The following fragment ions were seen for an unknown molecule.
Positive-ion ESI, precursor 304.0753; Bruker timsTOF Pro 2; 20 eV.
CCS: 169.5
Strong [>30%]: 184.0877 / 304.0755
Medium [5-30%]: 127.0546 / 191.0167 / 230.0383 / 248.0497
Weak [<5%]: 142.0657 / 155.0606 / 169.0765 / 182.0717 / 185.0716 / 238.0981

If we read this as [M+H]+, the neutral should be 304.0753 - 1.0073 = 303.0680 Da.
10 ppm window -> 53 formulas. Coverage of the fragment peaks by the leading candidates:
C14H13N3O3S +0.9 ppm, 100%
C8H14N7O2PS +4.3 ppm, 100%
C12H18NO4PS -4.6 ppm, 100%
Result: C14H13N3O3S (+0.9 ppm, RDBE 10). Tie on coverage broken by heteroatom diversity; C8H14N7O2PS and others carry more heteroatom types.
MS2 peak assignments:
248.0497 C11H10N3O2S+, loss of C3H4O
230.0383 C11H8N3OS+, loss of C3H6O2
191.0167 C10H7O2S+, loss of C4H7N3O
127.0546 C10H7+, loss of C4H7N3O3S
Q: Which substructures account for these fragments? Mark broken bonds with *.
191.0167 *S(=O)(=O)c1ccc2ccccc2c1
127.0546 *c1ccc2ccccc2c1
Answer: N-(5-ethyl-1,2,4-oxadiazol-3-yl)naphthalene-2-sulfonamide; C14H13N3O3S; CCc1nc(NS(=O)(=O)c2ccc3ccccc3c2)no1
